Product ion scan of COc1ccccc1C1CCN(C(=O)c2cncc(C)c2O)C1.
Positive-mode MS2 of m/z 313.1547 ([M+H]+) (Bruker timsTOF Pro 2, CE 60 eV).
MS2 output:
80.0503 (306), 91.0550 (198), 92.0503 (506), 108.0451 (441), 121.0654 (129), 131.0498 (104), 136.0397 (999), 146.0734 (115)
Collision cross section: 178.2
